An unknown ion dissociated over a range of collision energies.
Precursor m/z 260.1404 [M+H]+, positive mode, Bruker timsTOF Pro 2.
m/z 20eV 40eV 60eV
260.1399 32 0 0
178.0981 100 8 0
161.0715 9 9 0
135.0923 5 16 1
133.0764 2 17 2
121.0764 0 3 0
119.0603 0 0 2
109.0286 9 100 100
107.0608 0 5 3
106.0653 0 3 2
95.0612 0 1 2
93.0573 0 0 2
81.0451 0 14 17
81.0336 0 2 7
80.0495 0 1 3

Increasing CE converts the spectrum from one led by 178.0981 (C9H12N3O+) to one led by 109.0286 (C6H5O2+).
Chemical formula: C14H17N3O2. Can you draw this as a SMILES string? Cc1ccoc1C(=O)N1CCCC(c2ccn[nH]2)C1.
